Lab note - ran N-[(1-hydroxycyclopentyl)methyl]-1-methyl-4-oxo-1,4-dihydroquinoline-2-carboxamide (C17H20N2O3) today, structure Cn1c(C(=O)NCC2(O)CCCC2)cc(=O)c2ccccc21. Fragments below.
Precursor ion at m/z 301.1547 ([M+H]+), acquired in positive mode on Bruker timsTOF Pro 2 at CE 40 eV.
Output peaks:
79.0548 / 3 (C6H7+), 81.0701 / 4 (C6H9+), 117.0577 / 3 (C8H7N+), 130.0658 / 5 (C9H8N+), 144.0449 / 12 (C9H6NO+), 145.0514 / 8 (C9H7NO+), 146.0604 / 11 (C9H8NO+), 158.0602 / 15 (C10H8NO+), 159.0677 / 17 (C10H9NO+), 160.0761 / 98 (C10H10NO+), 171.0556 / 27 (C10H7N2O+), 172.0761 / 4, 175.0872 / 4 (C10H11N2O+), 186.0552 / 17 (C11H8NO2+), 188.0713 / 5 (C11H10NO2+), 203.0818 / 100 (C11H11N2O2+), 215.0819 / 22 (C12H11N2O2+), 255.1496 / 13 (C16H19N2O+), 283.1444 / 76 (C17H19N2O2+), 301.1549 / 5 (C17H21N2O3+)
CCS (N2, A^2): 174.4
